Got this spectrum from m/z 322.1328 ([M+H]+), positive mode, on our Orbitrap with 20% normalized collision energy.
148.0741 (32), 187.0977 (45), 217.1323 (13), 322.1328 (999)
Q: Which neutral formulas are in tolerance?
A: C14H19N5O2S (-1.3 ppm), C7H22ClFN7O2P (+3.1 ppm), C15H20N3O3P (+4.0 ppm); 22 CHNOPSFCl formulas within 5 ppm
Q: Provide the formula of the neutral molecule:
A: C14H19N5O2S
Q: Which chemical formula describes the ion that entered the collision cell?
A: C14H20N5O2S+
Q: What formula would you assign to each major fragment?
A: 187.0977 C10H11N4+, 148.0741 C7H8N4+
